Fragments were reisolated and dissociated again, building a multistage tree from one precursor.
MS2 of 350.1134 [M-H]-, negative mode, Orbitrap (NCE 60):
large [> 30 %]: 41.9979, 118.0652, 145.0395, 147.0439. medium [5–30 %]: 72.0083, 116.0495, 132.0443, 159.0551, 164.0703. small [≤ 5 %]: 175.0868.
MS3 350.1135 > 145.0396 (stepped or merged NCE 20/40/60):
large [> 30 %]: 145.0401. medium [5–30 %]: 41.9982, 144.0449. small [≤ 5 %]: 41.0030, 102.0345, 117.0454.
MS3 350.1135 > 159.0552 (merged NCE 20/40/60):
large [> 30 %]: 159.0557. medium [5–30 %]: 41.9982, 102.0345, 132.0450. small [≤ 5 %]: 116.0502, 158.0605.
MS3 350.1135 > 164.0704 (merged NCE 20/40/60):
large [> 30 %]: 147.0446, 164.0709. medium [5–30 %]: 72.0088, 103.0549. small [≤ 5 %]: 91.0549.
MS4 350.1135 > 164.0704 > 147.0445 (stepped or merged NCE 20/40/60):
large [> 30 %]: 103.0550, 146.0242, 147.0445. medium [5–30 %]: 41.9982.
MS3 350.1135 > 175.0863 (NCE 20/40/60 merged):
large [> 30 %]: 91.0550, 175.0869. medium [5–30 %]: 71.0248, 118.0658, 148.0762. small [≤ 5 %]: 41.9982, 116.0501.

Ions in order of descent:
C19H16N3O4- -(C10H9NO3)-> C9H7N2O-
FORMULA	C19H17N3O4
SMILES	O=C(Cn1ncc2ccccc2c1=O)NC(Cc1ccccc1)C(=O)O
